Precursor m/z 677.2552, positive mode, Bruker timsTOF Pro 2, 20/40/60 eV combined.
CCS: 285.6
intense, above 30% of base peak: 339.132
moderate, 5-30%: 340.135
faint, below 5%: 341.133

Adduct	[2M+H]+
Formula	C17H17F3N2O2
